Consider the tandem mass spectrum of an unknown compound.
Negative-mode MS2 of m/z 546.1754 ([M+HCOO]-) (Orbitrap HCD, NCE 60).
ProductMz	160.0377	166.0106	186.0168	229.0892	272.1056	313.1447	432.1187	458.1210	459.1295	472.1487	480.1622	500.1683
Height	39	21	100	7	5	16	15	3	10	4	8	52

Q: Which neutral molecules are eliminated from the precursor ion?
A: CH2O2 (formic acid from the adduct) to 500.1683
Q: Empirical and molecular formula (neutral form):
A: C28H22F3N5O
Q: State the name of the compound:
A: FGFR1/DDR2 inhibitor 1
Q: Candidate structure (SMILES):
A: Cc1ccc(C(=O)Nc2cccc(C(F)(F)F)c2)cc1-c1ccc2c(-c3cnn(C4CC4)c3)n[nH]c2c1
